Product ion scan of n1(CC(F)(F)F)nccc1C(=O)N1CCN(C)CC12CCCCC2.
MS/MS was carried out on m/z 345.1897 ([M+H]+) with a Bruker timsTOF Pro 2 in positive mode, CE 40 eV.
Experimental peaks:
up to 5%: 127.031 234.086 [C9H11F3N3O+]
5 to 30%: 95.086 [C7H11+] 126.129 [C8H16N+] 157.022 [C6H3F2N2O+]
over 30%: 177.028 [C6H4F3N2O+] 220.070 [C8H9F3N3O+]
Collision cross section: 172.7
